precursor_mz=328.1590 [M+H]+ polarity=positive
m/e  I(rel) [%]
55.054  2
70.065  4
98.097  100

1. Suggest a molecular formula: C17H21N5S
2. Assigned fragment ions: 98.097 C6H12N+; 70.065 C4H8N+
3. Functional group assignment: tertiary amine, benzene ring, piperidine
4. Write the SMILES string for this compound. c1ccc(CCc2nn3c(CN4CCCCC4)nnc3s2)cc1
5. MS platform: Orbitrap ID-X
6. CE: NCE 60
